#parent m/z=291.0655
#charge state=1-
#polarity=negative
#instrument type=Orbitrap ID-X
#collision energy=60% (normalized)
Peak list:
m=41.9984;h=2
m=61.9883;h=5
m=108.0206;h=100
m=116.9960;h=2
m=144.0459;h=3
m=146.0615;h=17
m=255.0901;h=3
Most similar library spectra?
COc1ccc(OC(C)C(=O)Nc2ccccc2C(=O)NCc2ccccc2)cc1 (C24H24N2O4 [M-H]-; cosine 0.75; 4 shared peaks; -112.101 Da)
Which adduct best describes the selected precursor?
[M+Cl]-
Candidate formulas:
C13H12N4O2 (+0.3 ppm), C9H17FO7 (+1.0 ppm), C10H16ClF3N2 (+2.7 ppm), C8H15F3N4S (-3.3 ppm), C10H13FN4O3 (-4.2 ppm); 9 CHNOPSFCl formulas within 5 ppm
Which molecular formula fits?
C13H12N4O2
Which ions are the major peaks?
146.0615 C9H8NO-; 144.0459 C9H6NO-; 108.0206 C4H2N3O-
Structure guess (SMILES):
O=C1CCc2cc(C(=O)Nc3ccn[nH]3)ccc2N1
